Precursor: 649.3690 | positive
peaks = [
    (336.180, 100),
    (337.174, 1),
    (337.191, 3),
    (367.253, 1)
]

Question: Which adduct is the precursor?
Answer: [2M+Na]+
Question: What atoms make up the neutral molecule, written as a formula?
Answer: C17H23N5O
Question: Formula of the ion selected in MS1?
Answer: C34H46N10NaO2+
Question: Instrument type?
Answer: Bruker timsTOF Pro 2
Question: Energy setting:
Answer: 40 eV
Question: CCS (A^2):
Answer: 240.1
